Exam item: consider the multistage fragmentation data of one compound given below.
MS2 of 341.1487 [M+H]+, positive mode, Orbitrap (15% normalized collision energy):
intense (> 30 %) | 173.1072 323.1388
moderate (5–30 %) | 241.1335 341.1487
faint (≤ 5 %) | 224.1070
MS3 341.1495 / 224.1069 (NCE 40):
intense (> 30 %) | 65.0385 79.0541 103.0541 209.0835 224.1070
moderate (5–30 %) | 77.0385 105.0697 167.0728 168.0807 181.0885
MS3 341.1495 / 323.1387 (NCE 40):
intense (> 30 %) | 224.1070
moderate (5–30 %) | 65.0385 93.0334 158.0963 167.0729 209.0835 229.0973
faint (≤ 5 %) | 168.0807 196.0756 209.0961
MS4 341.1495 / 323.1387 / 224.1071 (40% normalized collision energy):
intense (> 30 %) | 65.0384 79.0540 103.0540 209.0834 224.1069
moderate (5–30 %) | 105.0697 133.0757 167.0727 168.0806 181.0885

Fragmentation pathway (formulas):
C19H21N2O4+, minus C4H7NO3 gives C15H14NO+
C19H21N2O4+, minus H2O gives C19H19N2O3+, minus C4H5NO2 gives C15H14NO+
FORMULA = C19H20N2O4
SMILES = CCc1ccc(C2CC(c3ccco3)=NN2C(=O)CCC(=O)O)cc1
